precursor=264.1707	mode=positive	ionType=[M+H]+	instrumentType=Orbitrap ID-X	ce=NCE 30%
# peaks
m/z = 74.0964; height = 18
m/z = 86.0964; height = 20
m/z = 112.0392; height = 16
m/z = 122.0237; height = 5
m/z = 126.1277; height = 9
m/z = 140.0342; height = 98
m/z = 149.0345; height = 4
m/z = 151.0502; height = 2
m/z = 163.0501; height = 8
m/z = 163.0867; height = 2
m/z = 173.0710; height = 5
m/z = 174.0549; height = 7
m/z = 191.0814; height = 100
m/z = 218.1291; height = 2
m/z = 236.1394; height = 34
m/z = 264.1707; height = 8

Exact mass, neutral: 263.1634
Product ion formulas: 236.1394 C12H18N3O2+, 191.0814 C10H11N2O2+, 86.0964 C5H12N+
Which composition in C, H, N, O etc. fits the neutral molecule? C14H21N3O2
SMILES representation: CCN(CC)C1CCN(C(=O)c2cccc(=O)[nH]2)C1
